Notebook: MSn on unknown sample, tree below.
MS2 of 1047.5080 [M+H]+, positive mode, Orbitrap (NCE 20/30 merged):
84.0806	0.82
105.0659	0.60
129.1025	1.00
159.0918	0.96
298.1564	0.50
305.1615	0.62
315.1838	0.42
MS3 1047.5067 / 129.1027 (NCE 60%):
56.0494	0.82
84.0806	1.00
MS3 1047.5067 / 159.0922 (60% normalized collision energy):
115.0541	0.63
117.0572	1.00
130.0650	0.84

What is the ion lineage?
C58H67N10O9+, minus C52H54N8O8 gives C6H13N2O+
{"formula": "C58H66N10O9", "name": "Pasireotide", "smiles": "NCCCCC1NC(=O)C(Cc2c[nH]c3ccccc23)NC(=O)C(c2ccccc2)NC(=O)C2CC(OC(=O)NCCN)CN2C(=O)C(Cc2ccccc2)NC(=O)C(Cc2ccc(OCc3ccccc3)cc2)NC1=O"}
